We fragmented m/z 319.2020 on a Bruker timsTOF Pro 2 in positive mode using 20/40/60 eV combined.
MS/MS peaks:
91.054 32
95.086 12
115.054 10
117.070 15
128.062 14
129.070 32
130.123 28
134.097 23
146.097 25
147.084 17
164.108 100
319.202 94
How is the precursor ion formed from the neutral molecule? [M+H]+
Molecular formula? C18H26N2O3
Formula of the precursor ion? C18H27N2O3+
Top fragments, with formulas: 164.108 C10H14NO+, 146.097 C10H12N+, 130.123 C7H16NO+, 129.070 C10H9+, 91.054 C7H7+
Give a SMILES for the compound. O=C(NCCC1CCCCO1)NC1CCOC1c1ccccc1
